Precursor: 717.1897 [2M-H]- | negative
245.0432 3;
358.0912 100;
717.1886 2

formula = C16H16F3NO5
rdbe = 8
smiles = O=C(O)C1COCCN1C(=O)C1CC1c1ccccc1OC(F)(F)F
instrument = Bruker timsTOF Pro 2
collision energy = 20 eV
ccs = 245.1
